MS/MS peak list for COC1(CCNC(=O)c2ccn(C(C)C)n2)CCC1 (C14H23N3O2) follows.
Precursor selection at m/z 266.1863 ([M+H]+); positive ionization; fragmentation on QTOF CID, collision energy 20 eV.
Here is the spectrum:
266.189 2 C14H24N3O2+
234.161 65 C13H20N3O+
166.098 53 C8H12N3O+
154.098 100 C7H12N3O+
137.071 98 C7H9N2O+
81.070 8 C6H9+
79.055 2 C6H7+
Collision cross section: 165.0
